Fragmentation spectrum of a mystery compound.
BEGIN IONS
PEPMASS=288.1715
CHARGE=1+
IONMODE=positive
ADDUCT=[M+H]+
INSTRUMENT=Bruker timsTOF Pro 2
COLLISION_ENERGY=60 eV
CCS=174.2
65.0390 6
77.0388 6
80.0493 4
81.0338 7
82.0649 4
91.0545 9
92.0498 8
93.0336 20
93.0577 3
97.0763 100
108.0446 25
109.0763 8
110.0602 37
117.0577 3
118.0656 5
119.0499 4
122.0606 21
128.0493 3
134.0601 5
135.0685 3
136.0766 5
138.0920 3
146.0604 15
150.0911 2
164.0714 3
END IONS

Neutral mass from [M+H]+: 288.1715 - 1.0073 = 287.1642 Da.
15 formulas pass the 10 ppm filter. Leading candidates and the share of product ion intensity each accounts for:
C16H21N3O2 +2.9 ppm, 100%
C9H18FN9O +8.3 ppm, 93%
C13H25N3O2S -8.8 ppm, 89%
Peak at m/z 164.0714: consistent with C9H10NO2+ from C16H21N3O2, impossible for C9H18FN9O.
Preferred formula C16H21N3O2 -- +2.9 ppm, RDBE 8, strongest fragment support.
Assigned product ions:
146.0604 C9H8NO+, loss of C7H14N2O
122.0606 C7H8NO+, loss of C9H14N2O
110.0602 C6H8NO+, loss of C10H14N2O
108.0446 C6H6NO+, loss of C10H16N2O
97.0763 C5H9N2+, loss of C11H13NO2
93.0336 C6H5O+, loss of C10H17N3O
91.0545 C7H7+, loss of C9H15N3O2
Substructure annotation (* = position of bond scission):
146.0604 *CCC(=O)Nc1ccc(*)cc1
122.0606 *COc1ccc(N*)cc1
110.0602 *Nc1ccc(O*)cc1
108.0446 *Nc1ccc(O*)cc1
The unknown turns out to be 3-(3,5-dimethyl-1H-pyrazol-1-yl)-N-(4-ethoxyphenyl)propanamide; its formula is C16H21N3O2 and its SMILES is CCOc1ccc(NC(=O)CCn2nc(C)cc2C)cc1.
